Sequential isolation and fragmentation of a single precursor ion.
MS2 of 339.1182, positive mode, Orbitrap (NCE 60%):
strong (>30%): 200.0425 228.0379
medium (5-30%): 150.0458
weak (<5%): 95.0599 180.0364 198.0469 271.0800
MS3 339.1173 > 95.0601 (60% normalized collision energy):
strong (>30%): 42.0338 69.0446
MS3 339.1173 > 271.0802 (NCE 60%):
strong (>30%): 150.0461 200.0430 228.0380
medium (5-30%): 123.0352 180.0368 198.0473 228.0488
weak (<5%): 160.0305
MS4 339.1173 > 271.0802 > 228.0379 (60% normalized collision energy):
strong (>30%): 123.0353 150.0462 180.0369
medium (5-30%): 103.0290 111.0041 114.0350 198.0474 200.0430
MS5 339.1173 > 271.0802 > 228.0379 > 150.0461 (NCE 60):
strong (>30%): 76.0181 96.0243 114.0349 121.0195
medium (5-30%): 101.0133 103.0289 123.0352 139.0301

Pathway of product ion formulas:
C14H14F3N6O+ -(C9H7F3N4O)-> C5H7N2+
C14H14F3N6O+ -(C3H4N2)-> C11H10F3N4O+ -(C2H5N)-> C9H5F3N3O+
{"adduct": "[M+H]+", "formula": "C14H13F3N6O", "smiles": "Cn1nc(C(F)(F)F)c2cc(C(=O)NCCn3cccn3)cnc21"}
